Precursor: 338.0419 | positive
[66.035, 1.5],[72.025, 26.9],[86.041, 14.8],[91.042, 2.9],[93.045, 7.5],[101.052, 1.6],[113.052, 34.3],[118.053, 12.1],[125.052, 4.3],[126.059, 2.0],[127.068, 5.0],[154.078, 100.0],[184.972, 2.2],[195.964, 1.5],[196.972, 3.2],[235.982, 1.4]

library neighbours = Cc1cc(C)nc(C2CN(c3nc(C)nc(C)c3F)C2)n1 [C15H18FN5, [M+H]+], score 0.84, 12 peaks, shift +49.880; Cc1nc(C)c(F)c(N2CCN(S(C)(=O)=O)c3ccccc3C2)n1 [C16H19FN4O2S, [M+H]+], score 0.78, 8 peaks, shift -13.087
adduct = [M+H]+
neutral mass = 337.0338
formula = C13H13BrFN5
precursor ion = C13H14BrFN5+
fragments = 196.972 C7H6BrN2+, 154.078 C7H9FN3+, 127.068 C6H8FN2+, 125.052 C6H6FN2+, 113.052 C5H6FN2+, 93.045 C5H5N2+
name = 4-[3-(5-bromopyrimidin-2-yl)azetidin-1-yl]-5-fluoro-2,6-dimethylpyrimidine
smiles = Cc1nc(C)c(F)c(N2CC(c3ncc(Br)cn3)C2)n1
instrument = Bruker timsTOF Pro 2
collision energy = 60 eV
ccs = 171.0
